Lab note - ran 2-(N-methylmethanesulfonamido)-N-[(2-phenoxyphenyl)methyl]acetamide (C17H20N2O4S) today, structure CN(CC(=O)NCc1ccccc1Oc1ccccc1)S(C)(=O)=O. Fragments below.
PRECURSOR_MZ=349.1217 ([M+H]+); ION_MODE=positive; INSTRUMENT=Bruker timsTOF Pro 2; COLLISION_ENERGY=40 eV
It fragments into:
77.0391	52	C6H5+
115.0542	56
122.0268	138	C3H8NO2S+
129.0707	51
141.0696	38	C11H9+
153.0701	139	C12H9+
154.0762	81
155.0861	999	C12H11+
165.0705	364	C13H9+
168.0561	43
181.0653	53	C13H9O+
182.0750	24
183.0809	774	C13H11O+
CCS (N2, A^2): 180.9
